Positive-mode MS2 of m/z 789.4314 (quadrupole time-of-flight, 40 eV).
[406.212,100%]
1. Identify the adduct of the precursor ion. [2M+Na]+
2. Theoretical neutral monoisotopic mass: 383.2209
3. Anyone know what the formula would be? C22H29N3O3
4. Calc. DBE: 10
